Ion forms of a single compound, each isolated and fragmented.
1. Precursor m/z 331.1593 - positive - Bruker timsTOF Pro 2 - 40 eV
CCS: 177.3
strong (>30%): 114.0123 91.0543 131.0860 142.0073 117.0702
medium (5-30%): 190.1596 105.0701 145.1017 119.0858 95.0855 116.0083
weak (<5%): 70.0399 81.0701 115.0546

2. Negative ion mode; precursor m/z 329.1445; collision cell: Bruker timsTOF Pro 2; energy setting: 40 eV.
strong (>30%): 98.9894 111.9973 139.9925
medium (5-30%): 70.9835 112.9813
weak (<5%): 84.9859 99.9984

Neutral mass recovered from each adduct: 330.1520 from 331.1593 as [M+H]+, 330.1518 from 329.1445 as [M-H]-.
Chemical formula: C17H22N4OS. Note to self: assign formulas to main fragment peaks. from the [M-H]- precursor, 139.9925 C4H2N3OS-, 111.9973 C3H2N3S-, 98.9894 C4H3OS-, 70.9835 C2HNS-. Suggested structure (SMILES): CCC(c1ccccc1)C1CCCN1C(=O)CSc1nnc[nH]1.
